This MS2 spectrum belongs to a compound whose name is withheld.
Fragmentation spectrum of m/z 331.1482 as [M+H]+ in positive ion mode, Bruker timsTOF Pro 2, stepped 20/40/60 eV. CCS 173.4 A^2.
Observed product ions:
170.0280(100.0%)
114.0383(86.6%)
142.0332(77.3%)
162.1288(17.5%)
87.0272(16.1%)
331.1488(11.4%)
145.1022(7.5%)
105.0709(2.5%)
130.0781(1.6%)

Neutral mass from [M+H]+: 331.1482 - 1.0073 = 330.1409 Da.
Candidate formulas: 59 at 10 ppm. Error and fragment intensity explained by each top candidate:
C11H22N8S2 +0.1 ppm, 75%
C15H23FN2O3S -1.3 ppm, 100%
C18H22N2O2S +2.2 ppm, 100%
C8H23FN8OS2 -3.3 ppm, 74%
C13H23ClN6S +4.8 ppm, 100%
Explained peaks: C18H22N2O2S ties C13H23ClN6S. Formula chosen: C18H22N2O2S (+2.2 ppm, RDBE 9).
Identify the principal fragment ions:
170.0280 C7H8NO2S+, loss of C11H15N
162.1288 C11H16N+, loss of C7H7NO2S
145.1022 C11H13+, loss of C7H10N2O2S
142.0332 C6H8NOS+, loss of C12H15NO
114.0383 C5H8NS+, loss of C13H15NO2
Rough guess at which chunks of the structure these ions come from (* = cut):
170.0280 *C(=O)Cn1c(C)c(C)sc1=O
162.1288 *N1CCCC1c1ccccc1C
145.1022 *CCCC(*)c1ccccc1C
142.0332 *Cn1c(C)c(C)sc1=O
Output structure Cc1ccccc1C1CCCN1C(=O)Cn1c(C)c(C)sc1=O, formula C18H22N2O2S.
